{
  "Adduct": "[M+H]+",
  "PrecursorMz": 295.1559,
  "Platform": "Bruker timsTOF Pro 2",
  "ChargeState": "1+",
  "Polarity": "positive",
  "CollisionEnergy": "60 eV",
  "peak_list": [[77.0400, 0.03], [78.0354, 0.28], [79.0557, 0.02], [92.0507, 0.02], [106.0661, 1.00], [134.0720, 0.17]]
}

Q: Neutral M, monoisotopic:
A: 294.1481
Q: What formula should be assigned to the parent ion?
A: C17H19N4O+
Q: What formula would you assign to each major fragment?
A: 134.0720 C7H8N3+; 106.0661 C7H8N+; 78.0354 C5H4N+
Q: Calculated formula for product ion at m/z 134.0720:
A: C7H8N3+
Q: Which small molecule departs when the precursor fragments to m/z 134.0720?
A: C10H11NO
Q: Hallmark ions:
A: 77.0400 = phenyl
Q: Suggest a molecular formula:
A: C17H18N4O
Q: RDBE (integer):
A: 11
Q: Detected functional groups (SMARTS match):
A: amide; benzene ring; pyridine; imidazole
Q: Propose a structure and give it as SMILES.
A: CCC(=O)Nc1nc2ccccc2n1CCc1ccccn1
